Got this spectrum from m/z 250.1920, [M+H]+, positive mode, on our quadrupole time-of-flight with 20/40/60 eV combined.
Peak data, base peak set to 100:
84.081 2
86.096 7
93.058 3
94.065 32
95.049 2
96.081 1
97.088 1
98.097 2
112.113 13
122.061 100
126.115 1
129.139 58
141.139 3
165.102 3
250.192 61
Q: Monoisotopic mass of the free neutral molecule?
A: 249.1841
Q: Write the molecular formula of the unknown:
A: C14H23N3O
Q: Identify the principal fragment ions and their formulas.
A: 129.139 C7H17N2+, 122.061 C7H8NO+, 112.113 C7H14N+, 94.065 C6H8N+, 86.096 C5H12N+
Q: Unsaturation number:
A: 5
Q: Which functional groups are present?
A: tertiary amine, pyridine, piperazine
Q: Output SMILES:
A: CC1(C)CN(C)CCN1Cc1nc(C)ccc1O
